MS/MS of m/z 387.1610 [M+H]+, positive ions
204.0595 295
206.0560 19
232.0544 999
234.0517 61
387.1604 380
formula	C18H22N6O2S
fragments	232.0544 C11H10N3OS+; 204.0595 C10H10N3S+
smiles	CC(C)c1noc(CCNC(=O)C2CCCN2c2ncnc3sccc23)n1
instrument	Bruker timsTOF Pro 2
collision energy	20 eV
ccs	187.3
